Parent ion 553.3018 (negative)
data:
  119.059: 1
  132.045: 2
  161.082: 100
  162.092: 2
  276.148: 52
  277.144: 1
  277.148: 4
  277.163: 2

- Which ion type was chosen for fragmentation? [2M-H]-
- Formula: C13H19N5O2
- Which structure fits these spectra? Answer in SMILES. C(=O)(O)CN(CCC)c1cc(CCC)nc2ncnn12
- Which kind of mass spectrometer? Bruker timsTOF Pro 2
- Energy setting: stepped 20/40/60 eV
- CCS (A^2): 234.8
